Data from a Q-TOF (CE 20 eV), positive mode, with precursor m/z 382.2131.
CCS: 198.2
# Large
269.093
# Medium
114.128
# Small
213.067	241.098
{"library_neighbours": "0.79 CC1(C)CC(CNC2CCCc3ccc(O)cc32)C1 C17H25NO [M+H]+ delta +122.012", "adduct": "[M+H]+", "neutral_mass": "381.2052", "candidate_formulas": "C17H30F3N3OS (-0.9 ppm), C22H27N3O3 (+1.5 ppm), C20H32NO4P (-2.8 ppm), C17H25F2N7O (-8.0 ppm); 51 CHNOPSFCl formulas within 10 ppm", "formula": "C22H27N3O3", "fragments": "269.093 C15H13N2O3+, 241.098 C14H13N2O2+, 114.128 C7H16N+", "smiles": "C1CCCCC1N(C)C(=O)c1ccccc1NC(=O)c1coc(C2CCC2)n1"}
